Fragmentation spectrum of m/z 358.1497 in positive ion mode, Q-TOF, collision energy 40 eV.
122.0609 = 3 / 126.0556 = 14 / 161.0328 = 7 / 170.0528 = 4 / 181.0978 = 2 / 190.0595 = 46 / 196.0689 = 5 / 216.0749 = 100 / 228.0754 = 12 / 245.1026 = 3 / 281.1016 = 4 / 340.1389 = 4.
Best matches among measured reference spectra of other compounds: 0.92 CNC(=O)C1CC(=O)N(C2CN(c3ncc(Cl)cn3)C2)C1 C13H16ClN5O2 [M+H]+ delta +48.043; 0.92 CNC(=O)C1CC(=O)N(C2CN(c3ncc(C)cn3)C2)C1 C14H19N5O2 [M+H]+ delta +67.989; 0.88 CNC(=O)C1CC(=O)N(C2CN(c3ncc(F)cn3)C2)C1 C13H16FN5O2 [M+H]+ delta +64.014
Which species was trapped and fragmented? [M+H]+
Q: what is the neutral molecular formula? C15H18F3N5O2
double_bond_equivalents: 8
functional_groups: amide; lactam; pyrimidine; trifluoromethyl
Structure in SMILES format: CNC(=O)C1CC(=O)N(C2CN(c3nc(C)cc(C(F)(F)F)n3)C2)C1
